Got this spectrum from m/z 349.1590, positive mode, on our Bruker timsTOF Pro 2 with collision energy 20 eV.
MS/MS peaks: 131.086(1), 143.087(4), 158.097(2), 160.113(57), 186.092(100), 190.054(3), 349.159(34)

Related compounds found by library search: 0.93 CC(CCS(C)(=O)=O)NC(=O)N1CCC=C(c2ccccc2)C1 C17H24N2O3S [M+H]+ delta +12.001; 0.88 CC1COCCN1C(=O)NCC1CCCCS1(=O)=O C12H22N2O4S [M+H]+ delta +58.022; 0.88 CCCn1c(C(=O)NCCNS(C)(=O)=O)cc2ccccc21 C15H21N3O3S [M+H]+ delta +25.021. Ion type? [M+H]+. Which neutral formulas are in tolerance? C26H20O (+0.9 ppm), C18H21F5O (+1.3 ppm), C18H24N2O3S (+2.8 ppm), C18H27ClF2S (+7.8 ppm), C17H23F3O4 (-9.0 ppm); 66 CHNOPSFCl formulas within 10 ppm. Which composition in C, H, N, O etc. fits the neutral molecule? C18H24N2O3S. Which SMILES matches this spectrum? O=C(NCC1CCS(=O)(=O)CC1)N1CCC=C(c2ccccc2)C1.
